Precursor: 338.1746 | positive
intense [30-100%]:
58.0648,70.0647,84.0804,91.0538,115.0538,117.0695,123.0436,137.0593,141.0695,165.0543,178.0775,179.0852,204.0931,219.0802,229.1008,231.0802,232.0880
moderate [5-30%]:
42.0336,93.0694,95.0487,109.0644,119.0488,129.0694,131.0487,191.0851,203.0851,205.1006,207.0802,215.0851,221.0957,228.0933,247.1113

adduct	[M+H]+
neutral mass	337.1678
formula	C21H23NO3
precursor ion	C21H24NO3+
fragments	232.0880 C17H12O+; 165.0543 C9H9O3+; 141.0695 C11H9+; 123.0436 C7H7O2+; 117.0695 C9H9+; 91.0538 C7H7+; 84.0804 C5H10N+; 58.0648 C3H8N+
diagnostic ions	91.0538 = benzyl/tropylium; 58.0648 = dimethyliminium
class	Benzoxepines / Dibenzoxepines
name	Olopatadine
smiles	CN(C)CCC=C1c2ccccc2COc2ccc(CC(=O)O)cc21
instrument	Orbitrap ID-X
collision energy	NCE 60%
